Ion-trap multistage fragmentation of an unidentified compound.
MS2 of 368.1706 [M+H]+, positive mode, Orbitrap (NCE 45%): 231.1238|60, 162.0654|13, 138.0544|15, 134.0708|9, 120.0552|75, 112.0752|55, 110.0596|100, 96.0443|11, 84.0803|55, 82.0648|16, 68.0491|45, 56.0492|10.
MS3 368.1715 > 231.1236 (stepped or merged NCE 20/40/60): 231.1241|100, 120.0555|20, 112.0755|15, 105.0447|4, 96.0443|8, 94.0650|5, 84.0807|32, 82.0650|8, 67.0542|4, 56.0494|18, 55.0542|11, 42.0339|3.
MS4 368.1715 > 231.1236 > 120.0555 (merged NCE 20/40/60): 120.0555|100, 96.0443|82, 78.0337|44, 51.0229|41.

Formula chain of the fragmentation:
C19H22N5O3+ -(C7H7NO2)-> C12H15N4O+ -(C6H9NO)-> C6H6N3+
Formula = C19H21N5O3
Smiles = Cc1noc(C)c1CC(=O)N1CCC(c2nc(-c3ccccn3)no2)CC1
